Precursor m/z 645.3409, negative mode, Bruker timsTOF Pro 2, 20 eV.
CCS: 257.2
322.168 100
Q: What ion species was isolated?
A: [2M-H]-
Q: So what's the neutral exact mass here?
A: 323.1746
Q: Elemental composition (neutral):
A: C18H21N5O
